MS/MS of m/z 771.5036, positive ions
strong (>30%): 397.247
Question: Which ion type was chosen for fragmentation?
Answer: [2M+Na]+
Question: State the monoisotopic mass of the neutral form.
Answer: 374.2569
Question: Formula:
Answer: C22H34N2O3
Question: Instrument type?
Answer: Bruker timsTOF Pro 2
Question: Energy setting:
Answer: stepped 20/40/60 eV
Question: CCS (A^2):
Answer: 282.2
